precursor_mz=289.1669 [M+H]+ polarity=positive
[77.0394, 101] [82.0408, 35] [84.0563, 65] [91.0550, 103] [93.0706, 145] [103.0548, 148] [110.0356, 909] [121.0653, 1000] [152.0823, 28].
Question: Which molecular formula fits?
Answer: C15H20N4O2
Question: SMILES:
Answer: CC(C)n1cc(NC(=O)NCCc2ccc(O)cc2)cn1
Question: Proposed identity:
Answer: 1-[2-(4-hydroxyphenyl)ethyl]-3-[1-(propan-2-yl)-1H-pyrazol-4-yl]urea
Question: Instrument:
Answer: Bruker timsTOF Pro 2
Question: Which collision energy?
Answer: 40 eV
